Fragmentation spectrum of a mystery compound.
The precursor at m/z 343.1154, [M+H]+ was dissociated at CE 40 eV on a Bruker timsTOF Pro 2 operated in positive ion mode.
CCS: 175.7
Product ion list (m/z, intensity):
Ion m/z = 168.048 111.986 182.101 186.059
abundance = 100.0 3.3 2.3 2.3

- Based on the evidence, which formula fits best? C15H22N2O3S2
- In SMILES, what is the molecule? C=CCN(C(=O)c1csc(C(C)(C)C)n1)C1CCS(=O)(=O)C1
